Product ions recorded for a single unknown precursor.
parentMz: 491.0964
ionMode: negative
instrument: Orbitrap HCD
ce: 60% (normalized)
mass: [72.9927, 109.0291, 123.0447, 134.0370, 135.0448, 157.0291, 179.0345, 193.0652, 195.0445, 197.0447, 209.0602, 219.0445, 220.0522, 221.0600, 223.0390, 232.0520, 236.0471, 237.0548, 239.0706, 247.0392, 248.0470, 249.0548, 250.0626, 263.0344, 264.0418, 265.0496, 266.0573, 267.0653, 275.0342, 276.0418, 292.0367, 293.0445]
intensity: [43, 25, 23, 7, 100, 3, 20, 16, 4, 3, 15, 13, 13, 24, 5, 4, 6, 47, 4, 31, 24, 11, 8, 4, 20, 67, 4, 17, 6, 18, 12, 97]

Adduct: [M-H]-
Fragments: 293.0445 C17H9O5-, 265.0496 C16H9O4-, 237.0548 C15H9O3-, 135.0448 C8H7O2-, 72.9927 C2HO3-
Formula: C26H20O10
Rdbe: 17
Groups: carboxylic acid, ester, phenol, benzene ring, furan
Smiles: c1cc(C=CC(=O)OC(Cc2ccc(O)c(O)c2)C(=O)O)c2cc(-c3ccc(O)c(O)c3)oc2c1O
Name: Salvianolic acid C
Reported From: Salvia miltiorrhiza, Salvia prionitis, Salvia cavaleriei, Salvia officinalis and 1 more
